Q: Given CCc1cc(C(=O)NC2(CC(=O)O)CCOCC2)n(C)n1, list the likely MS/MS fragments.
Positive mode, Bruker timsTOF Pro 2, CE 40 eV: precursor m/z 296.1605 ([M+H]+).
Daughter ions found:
83.061:0.32 [C4H7N2+] 96.069:0.03 [C5H8N2+] 111.092:1.00 [C6H11N2+] 122.072:0.04 [C6H8N3+] 137.072:0.15 [C7H9N2O+] 154.098:0.76 [C7H12N3O+] 180.077:0.02 [C8H10N3O2+] 206.130:0.07 [C11H16N3O+] 218.129:0.04 [C12H16N3O+] 236.141:0.09 [C12H18N3O2+] 296.161:0.07 [C14H22N3O4+]
